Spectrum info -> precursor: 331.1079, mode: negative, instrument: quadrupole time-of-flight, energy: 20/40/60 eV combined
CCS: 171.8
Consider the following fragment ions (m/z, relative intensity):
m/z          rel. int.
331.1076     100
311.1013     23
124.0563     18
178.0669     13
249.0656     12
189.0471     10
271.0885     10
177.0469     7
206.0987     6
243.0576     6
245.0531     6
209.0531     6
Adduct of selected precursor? [M-H]-
Proposed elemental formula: C15H16F4N2O2
Which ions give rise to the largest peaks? 311.1013 C15H14F3N2O2-, 271.0885 C15H12FN2O2-, 249.0656 C10H9F4N2O-, 206.0987 C12H13FNO-, 189.0471 C10H6FN2O-, 178.0669 C10H9FNO-, 177.0469 C9H6FN2O-, 124.0563 C7H7FN-
Substructures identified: amide; benzene ring; trifluoromethyl; aryl fluoride
Record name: 3-cyclobutaneamido-5-fluoro-4-methyl-N-(2,2,2-trifluoroethyl)benzamide
2D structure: Cc1c(F)cc(C(=O)NCC(F)(F)F)cc1NC(=O)C1CCC1
